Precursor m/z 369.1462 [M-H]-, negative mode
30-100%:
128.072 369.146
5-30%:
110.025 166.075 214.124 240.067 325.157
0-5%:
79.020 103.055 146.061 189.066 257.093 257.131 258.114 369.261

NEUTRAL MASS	370.1529
FORMULA	C20H22N2O5
FRAGMENTS	240.067 C14H10NO3-, 214.124 C14H16NO-, 128.072 C6H10NO2-
SMILES	O=C(NC(Cc1ccccc1)C(=O)N1CCCC(C(=O)O)C1)c1ccco1
INSTRUMENT	Bruker timsTOF Pro 2
COLLISION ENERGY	stepped 20/40/60 eV
CCS	189.1
